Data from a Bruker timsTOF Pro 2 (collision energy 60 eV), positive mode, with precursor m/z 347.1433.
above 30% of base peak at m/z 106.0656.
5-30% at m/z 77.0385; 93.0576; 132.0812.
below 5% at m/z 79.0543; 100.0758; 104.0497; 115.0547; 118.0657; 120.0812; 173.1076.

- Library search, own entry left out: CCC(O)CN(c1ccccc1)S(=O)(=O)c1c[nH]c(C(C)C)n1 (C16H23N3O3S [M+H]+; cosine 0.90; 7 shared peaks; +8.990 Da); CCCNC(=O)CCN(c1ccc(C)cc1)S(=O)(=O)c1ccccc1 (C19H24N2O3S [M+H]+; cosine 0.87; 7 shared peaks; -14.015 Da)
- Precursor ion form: [M+H]+
- Formulas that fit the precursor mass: C12H28Cl2N4OS (-0.2 ppm), C18H22N2O3S (+2.6 ppm), C12H27O9P (-9.4 ppm); 79 CHNOPSFCl formulas within 10 ppm
- Proposed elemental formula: C18H22N2O3S
- Exercise: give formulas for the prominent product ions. 132.0812 C9H10N+; 106.0656 C7H8N+; 93.0576 C6H7N+; 79.0543 C6H7+; 77.0385 C6H5+
- Total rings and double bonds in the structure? 9
- Substructure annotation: amide; aniline nitrogen; sulfonamide; benzene ring
- Structure, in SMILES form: CC(=O)NCCCN(c1ccccc1)S(=O)(=O)c1cccc(C)c1
- Known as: N-[3-(N-phenyl-3-methylbenzenesulfonamido)propyl]acetamide
